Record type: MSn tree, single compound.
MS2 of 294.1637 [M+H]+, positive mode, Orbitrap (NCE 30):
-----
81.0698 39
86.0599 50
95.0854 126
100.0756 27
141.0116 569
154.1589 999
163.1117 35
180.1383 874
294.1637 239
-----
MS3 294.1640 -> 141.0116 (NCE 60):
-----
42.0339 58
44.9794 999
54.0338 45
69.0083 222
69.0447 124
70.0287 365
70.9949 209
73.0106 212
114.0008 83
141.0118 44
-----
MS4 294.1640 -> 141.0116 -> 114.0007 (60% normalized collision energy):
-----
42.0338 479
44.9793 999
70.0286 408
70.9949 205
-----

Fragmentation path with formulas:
C15H24N3OS+ -(C10H19N)-> C5H5N2OS+ -(CHN)-> C4H4NOS+
Q: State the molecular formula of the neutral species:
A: C15H23N3OS
Q: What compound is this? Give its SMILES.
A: C1CCCCC12CCCN(C(=O)Nc1nc(C)cs1)C2
